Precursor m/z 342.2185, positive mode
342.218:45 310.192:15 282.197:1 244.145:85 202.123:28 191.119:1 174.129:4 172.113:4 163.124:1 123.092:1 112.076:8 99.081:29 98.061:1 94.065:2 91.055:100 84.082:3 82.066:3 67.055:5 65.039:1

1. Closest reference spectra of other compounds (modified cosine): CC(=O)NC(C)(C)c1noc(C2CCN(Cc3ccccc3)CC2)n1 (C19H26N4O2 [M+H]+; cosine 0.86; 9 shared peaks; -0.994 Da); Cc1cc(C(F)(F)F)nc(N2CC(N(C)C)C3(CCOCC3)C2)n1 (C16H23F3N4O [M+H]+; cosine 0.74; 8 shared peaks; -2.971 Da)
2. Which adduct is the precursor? [M+H]+
3. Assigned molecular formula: C20H27N3O2
4. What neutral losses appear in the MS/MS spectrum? CH4O (methanol) to 310.192
5. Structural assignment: COC1(c2noc(C3CCN(Cc4ccccc4)CC3)n2)CCCC1
6. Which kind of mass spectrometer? Bruker timsTOF Pro 2
7. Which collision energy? stepped 20/40/60 eV
8. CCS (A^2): 178.8
